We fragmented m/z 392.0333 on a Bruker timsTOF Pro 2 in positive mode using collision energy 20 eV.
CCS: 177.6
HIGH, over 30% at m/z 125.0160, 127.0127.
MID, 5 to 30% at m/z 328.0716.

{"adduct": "[M+H]+", "formula": "C16H13ClF3NO3S", "smiles": "O=C(CS(=O)(=O)Cc1ccc(Cl)cc1)Nc1cccc(C(F)(F)F)c1", "name": "2-[(4-chlorophenyl)methanesulfonyl]-N-[3-(trifluoromethyl)phenyl]acetamide"}
